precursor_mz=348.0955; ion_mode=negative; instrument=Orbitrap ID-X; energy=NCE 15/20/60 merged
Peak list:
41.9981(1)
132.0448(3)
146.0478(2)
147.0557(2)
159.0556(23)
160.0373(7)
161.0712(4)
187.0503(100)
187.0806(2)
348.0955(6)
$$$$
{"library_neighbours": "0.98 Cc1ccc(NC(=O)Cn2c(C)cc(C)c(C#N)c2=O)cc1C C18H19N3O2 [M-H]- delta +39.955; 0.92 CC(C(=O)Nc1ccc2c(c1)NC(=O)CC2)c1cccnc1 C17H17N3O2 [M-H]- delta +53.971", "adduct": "[M-H]-", "candidate_formulas": "C12H15ClF3N7 (-0.5 ppm), C17H14F3N3O2 (-3.0 ppm), C11H22ClF2N3O3S (-3.1 ppm), C9H16ClF4N7O (-3.8 ppm), C19H18ClF2NO (-4.9 ppm); 44 CHNOPSFCl formulas within 5 ppm", "formula": "C17H14F3N3O2", "smiles": "Cc1cc(C)n(CC(=O)Nc2ccccc2C(F)(F)F)c(=O)c1C#N"}
